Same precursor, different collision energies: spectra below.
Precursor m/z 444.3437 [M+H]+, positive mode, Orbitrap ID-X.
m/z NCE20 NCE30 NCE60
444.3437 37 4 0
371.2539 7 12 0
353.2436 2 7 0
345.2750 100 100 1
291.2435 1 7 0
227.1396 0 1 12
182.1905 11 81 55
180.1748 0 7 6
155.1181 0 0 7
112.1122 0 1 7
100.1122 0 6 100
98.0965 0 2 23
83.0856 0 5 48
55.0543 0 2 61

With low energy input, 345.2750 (C18H37N2O4+) is the prominent product ion; with high energy input, 100.1122 (C6H14N+) is.
Question: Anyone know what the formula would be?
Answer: C23H45N3O5
Question: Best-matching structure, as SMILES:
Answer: O=C(NC(C)(C)C)N(CCCCCCN1CC(O)C(O)C(O)C1CO)C1CCCCC1
